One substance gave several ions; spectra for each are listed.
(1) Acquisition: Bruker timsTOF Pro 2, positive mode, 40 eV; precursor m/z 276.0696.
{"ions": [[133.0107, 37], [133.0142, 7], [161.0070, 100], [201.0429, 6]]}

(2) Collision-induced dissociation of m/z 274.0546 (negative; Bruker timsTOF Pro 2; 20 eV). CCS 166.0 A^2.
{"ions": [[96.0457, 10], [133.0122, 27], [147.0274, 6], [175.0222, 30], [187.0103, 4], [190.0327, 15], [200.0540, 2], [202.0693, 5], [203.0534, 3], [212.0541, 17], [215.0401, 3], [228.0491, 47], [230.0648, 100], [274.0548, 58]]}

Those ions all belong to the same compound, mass 275.0623 from 276.0696 as [M+H]+, 275.0619 from 274.0546 as [M-H]-.
{"formula": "C14H13NO3S", "fragments": "from the [M+H]+ precursor, 161.0070 C9H5OS+; 133.0107 C8H5S+", "smiles": "O=C(O)CN(C(=O)c1ccc2sccc2c1)C1CC1"}
